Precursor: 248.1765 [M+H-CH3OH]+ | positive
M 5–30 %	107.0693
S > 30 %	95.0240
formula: C15H25N3O2
precursor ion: C14H22N3O+
rdbe: 5
smiles: COC1(C(C)NC(=O)c2cnn(CC(C)C)c2)CCC1
instrument: Bruker timsTOF Pro 2
collision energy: 60 eV
ccs: 161.8
